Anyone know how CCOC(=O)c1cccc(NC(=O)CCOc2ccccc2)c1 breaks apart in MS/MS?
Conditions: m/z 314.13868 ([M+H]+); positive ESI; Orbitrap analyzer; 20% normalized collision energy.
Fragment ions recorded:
m/z	Int.	assignment
94.06499	9	C6H8N+
107.04902	11	C7H7O+
120.04428	10	C7H6NO+
122.09633	3	C8H12N+
138.05484	10	C7H8NO2+
149.05954	100	C9H9O2+
166.08617	74	C9H12NO2+
192.06525	3	C10H10NO3+
220.09694	11	C12H14NO3+
268.09692	25	C16H14NO3+
314.13736	3	C18H20NO4+
